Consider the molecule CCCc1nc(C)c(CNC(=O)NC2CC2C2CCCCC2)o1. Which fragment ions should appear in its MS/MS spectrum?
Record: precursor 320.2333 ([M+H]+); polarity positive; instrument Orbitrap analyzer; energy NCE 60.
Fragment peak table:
181.097:22 <C9H13N2O2+>
138.091:4 <C8H12NO+>
111.055:19 <C5H7N2O+>
86.060:4 <C4H8NO+>
85.076:85 <C4H9N2+>
81.070:6 <C6H9+>
68.049:100 <C4H6N+>
44.049:4 <C2H6N+>
